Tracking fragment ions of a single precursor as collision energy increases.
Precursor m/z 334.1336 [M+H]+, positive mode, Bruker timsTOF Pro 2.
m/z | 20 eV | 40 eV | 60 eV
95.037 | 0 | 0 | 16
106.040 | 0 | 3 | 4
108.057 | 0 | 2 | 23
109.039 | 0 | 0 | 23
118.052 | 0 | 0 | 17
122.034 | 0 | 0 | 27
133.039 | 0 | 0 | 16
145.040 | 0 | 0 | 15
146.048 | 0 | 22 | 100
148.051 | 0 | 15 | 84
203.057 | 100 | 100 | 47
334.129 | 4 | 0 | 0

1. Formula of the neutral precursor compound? C15H19N5O2S
2. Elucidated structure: c1(C(=O)NC2CCSC(C)C2)cnn(-c2ccc(=O)[nH]n2)c1C
